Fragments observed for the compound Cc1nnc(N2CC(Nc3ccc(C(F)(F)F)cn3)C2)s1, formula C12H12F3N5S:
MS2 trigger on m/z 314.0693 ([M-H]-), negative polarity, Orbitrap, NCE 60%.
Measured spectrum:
55.0300(0.14)
57.9755(1.00)
67.0300(0.26) [C3H3N2-]
72.9865(0.15)
99.0022(0.36) [C3H3N2S-]
114.0145(0.25)
147.0365(0.46) [C8H4FN2-]
160.0380(0.60) [C7H5F3N-]
161.0333(0.39) [C6H4F3N2-]
167.0427(0.45) [C8H5F2N2-]
185.0334(0.27) [C8H4F3N2-]
187.0490(0.74) [C8H6F3N2-]
